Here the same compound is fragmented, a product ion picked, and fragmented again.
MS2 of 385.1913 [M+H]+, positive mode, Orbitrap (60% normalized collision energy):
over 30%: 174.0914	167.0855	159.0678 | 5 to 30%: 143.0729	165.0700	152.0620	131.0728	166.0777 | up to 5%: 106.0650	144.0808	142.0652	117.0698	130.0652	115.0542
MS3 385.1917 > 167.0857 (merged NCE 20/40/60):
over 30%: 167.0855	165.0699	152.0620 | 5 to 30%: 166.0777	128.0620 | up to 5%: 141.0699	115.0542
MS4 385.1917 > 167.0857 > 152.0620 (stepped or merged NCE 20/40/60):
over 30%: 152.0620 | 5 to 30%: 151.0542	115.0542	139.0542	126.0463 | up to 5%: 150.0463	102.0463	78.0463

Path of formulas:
C25H25N2O2+ -(C12H14N2O2)-> C13H11+ -(CH3)-> C12H8+
Question: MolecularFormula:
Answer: C25H24N2O2
Question: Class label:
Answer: Benzene and substituted derivatives / Diphenylmethanes
Question: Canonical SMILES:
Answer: COc1ccc2[nH]cc(CCNC(=O)C(c3ccccc3)c3ccccc3)c2c1
Question: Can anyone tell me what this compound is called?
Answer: N-[2-(5-methoxy-1H-indol-3-yl)ethyl]-2,2-diphenylacetamide
